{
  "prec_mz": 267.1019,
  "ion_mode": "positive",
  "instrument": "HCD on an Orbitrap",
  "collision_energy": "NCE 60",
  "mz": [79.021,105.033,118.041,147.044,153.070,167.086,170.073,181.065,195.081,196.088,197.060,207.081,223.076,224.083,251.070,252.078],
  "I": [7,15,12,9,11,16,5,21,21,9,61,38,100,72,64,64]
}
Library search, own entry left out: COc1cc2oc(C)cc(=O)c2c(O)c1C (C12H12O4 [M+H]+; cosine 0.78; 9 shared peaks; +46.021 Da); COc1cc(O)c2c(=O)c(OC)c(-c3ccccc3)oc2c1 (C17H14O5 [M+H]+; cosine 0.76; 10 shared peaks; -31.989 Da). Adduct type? [M]+. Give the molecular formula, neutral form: C17H15O3+. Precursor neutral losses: CH3 (a methyl radical) to 252.078. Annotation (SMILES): COc1c(C)c(O)cc2[o+]c(-c3ccccc3)ccc12. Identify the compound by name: Dracorhodin. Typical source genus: Calamus.
